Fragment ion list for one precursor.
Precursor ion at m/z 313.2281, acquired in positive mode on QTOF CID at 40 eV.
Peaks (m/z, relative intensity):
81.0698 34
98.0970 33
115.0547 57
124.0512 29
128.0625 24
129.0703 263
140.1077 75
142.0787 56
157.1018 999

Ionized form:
[M+H]+
Which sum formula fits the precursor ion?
C20H29N2O+
Which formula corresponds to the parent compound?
C20H28N2O
Predicted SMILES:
CC(=O)NC1CCC(NC2CC3CCCc4cccc2c43)CC1
What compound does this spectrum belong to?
N-{4-[(1,2,2a,3,4,5-hexahydroacenaphthylen-1-yl)amino]cyclohexyl}acetamide
